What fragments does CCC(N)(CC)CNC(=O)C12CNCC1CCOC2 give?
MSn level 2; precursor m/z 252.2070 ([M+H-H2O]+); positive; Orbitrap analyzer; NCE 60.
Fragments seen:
over 30%: [55.0543 [C4H7+],58.0652 [C3H8N+],100.1123 [C6H14N+]]
5 to 30%: [44.0496 [C2H6N+],72.0808 [C4H10N+],83.0856 [C6H11+]]
up to 5%: [41.0387 [C3H5+],97.0763 [C5H9N2+],153.1030 [C8H13N2O+],179.1552 [C11H19N2+]]
